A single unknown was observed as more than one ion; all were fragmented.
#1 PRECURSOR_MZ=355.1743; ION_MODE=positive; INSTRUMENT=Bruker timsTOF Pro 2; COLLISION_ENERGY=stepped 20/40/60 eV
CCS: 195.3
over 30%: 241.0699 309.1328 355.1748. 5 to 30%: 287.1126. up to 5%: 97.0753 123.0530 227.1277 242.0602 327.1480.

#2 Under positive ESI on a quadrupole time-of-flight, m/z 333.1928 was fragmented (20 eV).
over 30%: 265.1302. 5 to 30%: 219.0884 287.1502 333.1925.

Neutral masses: 332.1851 from 355.1743 as [M+Na]+; 332.1855 from 333.1928 as [M+H]+.
Formula	C17H24N4O3
Fragments	from the [M+H]+ precursor, 287.1502 C15H19N4O2+, 265.1302 C12H17N4O3+, 219.0884 C10H11N4O2+
Smiles	Cc1nn2c(=O)cc(CN(C)C(C)C3CC3)[nH]c2c1C(=O)OCC
